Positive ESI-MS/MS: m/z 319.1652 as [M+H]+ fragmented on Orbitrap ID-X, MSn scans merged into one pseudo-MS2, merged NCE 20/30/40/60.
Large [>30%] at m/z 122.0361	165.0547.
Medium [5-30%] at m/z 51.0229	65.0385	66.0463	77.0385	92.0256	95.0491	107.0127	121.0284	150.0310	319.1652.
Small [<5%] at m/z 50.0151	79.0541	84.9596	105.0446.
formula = C17H22N2O4
smiles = COc1cccc(C(=O)N2CCC3(CC2)CNC(=O)C3)c1OC
name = 8-(2,3-dimethoxybenzoyl)-2,8-diazaspiro[4.5]decan-3-one
